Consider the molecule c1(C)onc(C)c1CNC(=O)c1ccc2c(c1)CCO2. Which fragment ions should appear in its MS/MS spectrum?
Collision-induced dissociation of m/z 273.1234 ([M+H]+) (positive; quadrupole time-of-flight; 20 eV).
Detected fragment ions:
68.050[0.02] <C4H6N+>
98.061[0.09] <C5H8NO+>
110.061[0.25] <C6H8NO+>
147.045[1.00] <C9H7O2+>
164.071[0.16] <C9H10NO2+>
176.071[0.05] <C10H10NO2+>
273.124[0.21] <C15H17N2O3+>
